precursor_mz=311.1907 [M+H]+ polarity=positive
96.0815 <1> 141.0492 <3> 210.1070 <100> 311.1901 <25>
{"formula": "C15H26N4OS", "precursor_ion": "C15H27N4OS+", "fragments": "210.1070 C10H16N3S+", "groups": "amide; tertiary amine; piperazine; thiazole", "smiles": "CCN(CC)C(=O)C(C)N1CCN(c2nc(C)cs2)CC1", "instrument": "Bruker timsTOF Pro 2", "collision_energy": "20 eV", "ccs": "176.6"}
